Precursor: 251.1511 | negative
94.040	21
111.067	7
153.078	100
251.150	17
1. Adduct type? [M-H]-
2. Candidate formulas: C12H20N4O2 (-1.0 ppm), C10H25N2O3P (-7.5 ppm), C11H25ClN2O2 (-8.2 ppm), C10H19F3N4 (+8.7 ppm), C8H16N10 (+9.7 ppm); 9 CHNOPSFCl formulas within 10 ppm
3. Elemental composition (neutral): C12H20N4O2
4. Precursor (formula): C12H19N4O2-
5. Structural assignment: CC(NC(=O)CC1(O)CCCCC1)c1nc[nH]n1
6. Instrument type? Bruker timsTOF Pro 2
7. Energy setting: 20 eV
8. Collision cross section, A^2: 180.6
